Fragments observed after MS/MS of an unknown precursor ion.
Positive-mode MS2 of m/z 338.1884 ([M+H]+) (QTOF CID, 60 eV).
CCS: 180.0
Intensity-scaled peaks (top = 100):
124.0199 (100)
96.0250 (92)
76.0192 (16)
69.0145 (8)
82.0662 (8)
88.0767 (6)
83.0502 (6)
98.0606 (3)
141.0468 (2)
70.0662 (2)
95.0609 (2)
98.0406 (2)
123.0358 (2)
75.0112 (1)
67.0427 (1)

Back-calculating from [M+H]+, 338.1884 - 1.0073 yields a neutral mass of 337.1811 Da.
The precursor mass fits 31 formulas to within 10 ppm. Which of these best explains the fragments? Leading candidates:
C17H24FN3O3 +2.8 ppm, 100%
C17H27N3O2S -3.8 ppm, 96%
C22H24FNO -9.1 ppm, 98%
Fragments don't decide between C17H24FN3O3 and C22H24FNO here. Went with C17H24FN3O3 (+2.8 ppm, RDBE 7).
Working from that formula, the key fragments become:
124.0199 C6H3FNO+, loss of C11H22N2O2
96.0250 C5H3FN+, loss of C12H22N2O3
88.0767 C4H10NO+, loss of C13H15FN2O2
83.0502 C5H7O+, loss of C12H18FN3O2
82.0662 C5H8N+, loss of C12H17FN2O3
Candidate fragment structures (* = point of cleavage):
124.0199 *C(=O)c1ccncc1F
96.0250 *c1ccncc1F
88.0767 *N1CCOCC1
83.0502 *CC(C*)OCC
Structure: CCOC1CC(CNC(=O)c2ccncc2F)(N2CCOCC2)C1 (C17H24FN3O3).
